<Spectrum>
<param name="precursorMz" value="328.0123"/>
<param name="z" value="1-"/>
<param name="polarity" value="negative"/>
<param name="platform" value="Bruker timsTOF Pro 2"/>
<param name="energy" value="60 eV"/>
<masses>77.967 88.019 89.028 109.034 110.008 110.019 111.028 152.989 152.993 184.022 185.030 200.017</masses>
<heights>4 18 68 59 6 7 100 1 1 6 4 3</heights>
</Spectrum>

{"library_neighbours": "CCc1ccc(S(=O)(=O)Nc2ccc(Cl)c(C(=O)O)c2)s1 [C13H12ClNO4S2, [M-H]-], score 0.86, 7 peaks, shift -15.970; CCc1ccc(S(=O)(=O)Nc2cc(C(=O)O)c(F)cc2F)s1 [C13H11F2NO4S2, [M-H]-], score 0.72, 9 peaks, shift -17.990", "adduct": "[M-H]-", "formula": "C13H12FNO4S2", "fragments": "110.019 C6H6S-; 88.019 C6H2N-; 77.967 NO2S-", "rdbe": "8", "smiles": "CCc1ccc(S(=O)(=O)Nc2cc(C(=O)O)ccc2F)s1"}
